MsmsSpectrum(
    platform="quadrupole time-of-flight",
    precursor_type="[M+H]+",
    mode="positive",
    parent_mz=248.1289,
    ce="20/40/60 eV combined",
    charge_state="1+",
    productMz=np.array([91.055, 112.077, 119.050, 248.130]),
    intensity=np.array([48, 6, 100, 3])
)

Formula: C14H17NO3
Precursor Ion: C14H18NO3+
Fragments: 119.050 C8H7O+, 112.077 C6H10NO+, 91.055 C7H7+
Rdbe: 7
Groups: carboxylic acid, amide, benzene ring
Smiles: Cc1ccc(C(=O)NC2CCC(C(=O)O)C2)cc1
